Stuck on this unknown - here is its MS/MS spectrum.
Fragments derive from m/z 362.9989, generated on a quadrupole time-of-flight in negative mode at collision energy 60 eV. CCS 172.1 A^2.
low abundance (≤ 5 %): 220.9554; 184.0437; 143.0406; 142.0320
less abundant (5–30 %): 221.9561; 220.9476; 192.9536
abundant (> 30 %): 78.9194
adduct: [M-H]-
neutral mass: 364.0059
precursor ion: C15H12BrN2O4-
fragments: 221.9561 C9H5BrNO-, 192.9536 C8H4BrN-, 78.9194 Br-
diagnostic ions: 78.9194 = bromide
formula: C15H13BrN2O4
rdbe: 10
groups: carboxylic acid, amide, benzene ring, pyridine, aryl bromide
smiles: O=C(O)CN(C(=O)c1cc(=O)c2cc(Br)ccc2[nH]1)C1CC1
